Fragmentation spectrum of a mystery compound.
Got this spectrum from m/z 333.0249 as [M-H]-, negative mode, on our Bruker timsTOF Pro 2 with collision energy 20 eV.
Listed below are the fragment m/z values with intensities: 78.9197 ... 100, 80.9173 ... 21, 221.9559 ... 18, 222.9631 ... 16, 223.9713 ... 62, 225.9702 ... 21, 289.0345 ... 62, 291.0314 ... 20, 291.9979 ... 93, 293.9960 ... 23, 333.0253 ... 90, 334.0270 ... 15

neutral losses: C2H3N (acetonitrile) to 291.9979
formula: C15H15BrN2O2
smiles: Cc1noc(C2CC2)c1NC(=O)c1cccc(Br)c1C
name: 3-bromo-N-(5-cyclopropyl-3-methyl-1,2-oxazol-4-yl)-2-methylbenzamide
